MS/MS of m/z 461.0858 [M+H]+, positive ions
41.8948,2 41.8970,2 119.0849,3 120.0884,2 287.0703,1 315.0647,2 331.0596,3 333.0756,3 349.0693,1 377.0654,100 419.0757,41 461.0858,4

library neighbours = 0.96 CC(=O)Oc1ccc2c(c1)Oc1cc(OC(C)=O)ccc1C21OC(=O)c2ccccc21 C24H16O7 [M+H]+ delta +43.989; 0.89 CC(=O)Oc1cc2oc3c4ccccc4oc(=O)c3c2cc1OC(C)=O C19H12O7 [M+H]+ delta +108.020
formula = C25H16O9
precursor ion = C25H17O9+
class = Organoheterocyclic compounds > Benzopyrans > 1-benzopyrans
groups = carboxylic acid; ester; lactone; benzene ring
name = 5-Carboxyfluorescein diacetate
smiles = CC(=O)Oc1ccc2c(c1)Oc1cc(OC(C)=O)ccc1C21OC(=O)c2cc(C(=O)O)ccc21
instrument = Orbitrap ID-X
collision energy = stepped or merged NCE 20/30/60
